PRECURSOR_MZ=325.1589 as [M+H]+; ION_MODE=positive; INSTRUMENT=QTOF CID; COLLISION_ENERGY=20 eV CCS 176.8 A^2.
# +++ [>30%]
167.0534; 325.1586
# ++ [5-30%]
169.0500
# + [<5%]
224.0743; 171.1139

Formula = C16H24N2O3S
Smiles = COc1cc(CN(C)C(=O)NCC2CCCO2)ccc1SC
Name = 1-{[3-methoxy-4-(methylsulfanyl)phenyl]methyl}-1-methyl-3-[(oxolan-2-yl)methyl]urea
